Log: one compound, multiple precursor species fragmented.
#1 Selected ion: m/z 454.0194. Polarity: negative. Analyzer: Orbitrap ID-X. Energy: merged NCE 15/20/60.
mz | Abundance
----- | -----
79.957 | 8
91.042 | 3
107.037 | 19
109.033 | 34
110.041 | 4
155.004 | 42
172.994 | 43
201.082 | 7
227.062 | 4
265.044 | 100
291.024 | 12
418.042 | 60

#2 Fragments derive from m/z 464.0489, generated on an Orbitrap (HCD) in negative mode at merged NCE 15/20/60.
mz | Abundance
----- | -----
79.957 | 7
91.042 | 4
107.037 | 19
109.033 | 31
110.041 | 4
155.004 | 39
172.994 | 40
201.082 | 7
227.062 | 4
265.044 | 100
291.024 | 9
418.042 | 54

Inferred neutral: 419.0500 from 454.0194 as [M+Cl]-, 419.0507 from 464.0489 as [M+HCOO]-
Identify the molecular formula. C19H15ClFN3O3S
Peak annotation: from the [M+HCOO]- precursor, 418.042 C19H14ClFN3O3S-; 110.041 C6H5FN-; 91.042 C6H5N-; 79.957 O3S-
Any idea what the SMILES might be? O=C(Nc1ccc(Cl)cc1)Nc1ccc(S(=O)(=O)Nc2ccc(F)cc2)cc1
